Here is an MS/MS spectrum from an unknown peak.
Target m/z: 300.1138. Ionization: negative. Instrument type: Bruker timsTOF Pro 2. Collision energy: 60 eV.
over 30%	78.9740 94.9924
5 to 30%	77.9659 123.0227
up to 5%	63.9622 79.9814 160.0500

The [M-H]- assignment implies a neutral mass of 300.1138 + 1.0073 = 301.1211 Da.
There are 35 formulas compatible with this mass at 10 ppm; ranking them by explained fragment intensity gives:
C11H19N5O3S +0.7 ppm, 100%
C8H20FN5O4S -3.1 ppm, 100%
C10H24ClN3O3S -5.4 ppm, 99%
C12H20N3O4P +6.4 ppm, 93%
Parsimony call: C11H19N5O3S (+0.7 ppm, RDBE 5) beats C8H20FN5O4S, which covers the fragments equally but needs more heteroatom kinds.
Explaining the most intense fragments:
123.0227 C2H7N2O2S-, loss of C9H11N3O
94.9924 H3N2O2S-, loss of C11H15N3O
79.9814 H2NO2S-, loss of C11H16N4O
78.9740 HNO2S-, loss of C11H17N4O
77.9659 NO2S-, loss of C11H18N4O
63.9622 O2S-, loss of C11H18N5O
Note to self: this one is CCNS(=O)(=O)NC1CC(=O)N(C)C1c1ccnn1C, C11H19N5O3S.
